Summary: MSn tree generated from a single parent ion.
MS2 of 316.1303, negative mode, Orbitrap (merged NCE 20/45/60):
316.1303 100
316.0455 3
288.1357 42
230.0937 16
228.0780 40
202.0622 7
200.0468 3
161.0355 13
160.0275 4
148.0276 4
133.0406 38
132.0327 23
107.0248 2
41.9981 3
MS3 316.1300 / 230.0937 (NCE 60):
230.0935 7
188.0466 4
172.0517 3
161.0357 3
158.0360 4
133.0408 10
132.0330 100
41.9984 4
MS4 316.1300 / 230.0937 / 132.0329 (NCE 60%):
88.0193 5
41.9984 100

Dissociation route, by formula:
C16H18N3O4-, minus C4H6O2 gives C12H12N3O2-, minus C5H8NO gives C7H4N2O-
Adduct	[M-H]-
Formula	C16H19N3O4
Smiles	CC(C)(O)C1CCCN1C(=O)c1ccc2[nH]c(=O)c(=O)[nH]c2c1
